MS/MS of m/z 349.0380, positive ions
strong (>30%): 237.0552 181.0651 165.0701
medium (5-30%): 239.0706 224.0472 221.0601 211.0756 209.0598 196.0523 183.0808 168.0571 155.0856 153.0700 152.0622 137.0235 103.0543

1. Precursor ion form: [M+H]+
2. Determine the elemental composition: C16H12O7S
3. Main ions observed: 239.0706 C15H11O3+, 237.0552 C15H9O3+, 224.0472 C14H8O3+, 221.0601 C15H9O2+, 211.0756 C14H11O2+, 209.0598 C14H9O2+, 103.0543 C8H7+
4. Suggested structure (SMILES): COc1ccc(-c2coc3cc(O)ccc3c2=O)cc1S(=O)(=O)O
5. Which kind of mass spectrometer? Orbitrap ID-X
6. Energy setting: 60% (normalized)
